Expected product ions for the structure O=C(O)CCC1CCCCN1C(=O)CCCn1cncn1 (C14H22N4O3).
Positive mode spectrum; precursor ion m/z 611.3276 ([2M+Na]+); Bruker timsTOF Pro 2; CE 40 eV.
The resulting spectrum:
strong (>30%): 317.158 [C14H22N4NaO3+]
weak (<5%): 147.069
Ion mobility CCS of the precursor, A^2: 230.7
